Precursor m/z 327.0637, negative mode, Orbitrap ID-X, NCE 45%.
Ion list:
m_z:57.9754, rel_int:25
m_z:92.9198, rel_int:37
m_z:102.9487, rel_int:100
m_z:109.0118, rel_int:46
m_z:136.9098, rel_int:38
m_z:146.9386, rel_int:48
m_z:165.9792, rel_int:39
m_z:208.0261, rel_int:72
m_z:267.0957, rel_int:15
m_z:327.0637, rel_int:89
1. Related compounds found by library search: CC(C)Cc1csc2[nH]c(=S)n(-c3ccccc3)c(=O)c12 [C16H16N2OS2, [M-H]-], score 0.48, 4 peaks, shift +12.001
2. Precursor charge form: [M-H]-
3. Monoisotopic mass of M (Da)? 328.0704
4. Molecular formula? C17H16N2OS2
